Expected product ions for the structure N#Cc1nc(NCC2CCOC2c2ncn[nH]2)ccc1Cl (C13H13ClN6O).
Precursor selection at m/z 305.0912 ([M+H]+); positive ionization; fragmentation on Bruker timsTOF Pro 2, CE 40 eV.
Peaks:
mass	I	label
166.017	100	C7H5ClN3+
122.072	96	C6H8N3+
95.061	16
136.990	13	C6H2ClN2+
152.082	11	C7H10N3O+
139.007	7	C6H4ClN2+
78.035	7	C5H4N+
140.083	7	C6H10N3O+
83.050	5	C5H7O+
134.071	5	C7H8N3+
110.072	5	C5H8N3+
120.056	5	C6H6N3+
CCS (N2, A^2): 164.8
